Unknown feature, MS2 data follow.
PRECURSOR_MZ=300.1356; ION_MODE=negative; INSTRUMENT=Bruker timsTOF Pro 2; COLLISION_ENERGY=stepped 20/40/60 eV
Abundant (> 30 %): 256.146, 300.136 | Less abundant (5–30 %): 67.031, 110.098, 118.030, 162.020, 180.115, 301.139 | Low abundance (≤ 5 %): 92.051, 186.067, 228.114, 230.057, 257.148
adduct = [M-H]-
precursor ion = C16H18N3O3-
fragments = 256.146 C15H18N3O-, 162.020 C8H4NO3-, 118.030 C7H4NO-
formula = C16H19N3O3
groups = carboxylic acid, amide, benzene ring, pyrazole
smiles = CCC(CC)n1nccc1C(=O)Nc1cccc(C(=O)O)c1
